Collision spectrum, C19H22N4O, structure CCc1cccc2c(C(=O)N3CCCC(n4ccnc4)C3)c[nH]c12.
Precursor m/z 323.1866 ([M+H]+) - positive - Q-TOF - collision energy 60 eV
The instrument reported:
* (84.082 23)
* (117.071 6)
* (129.058 30)
* (143.074 7)
* (144.045 9)
* (144.081 14)
* (157.053 30)
* (172.076 100)
Ion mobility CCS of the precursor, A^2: 183.5
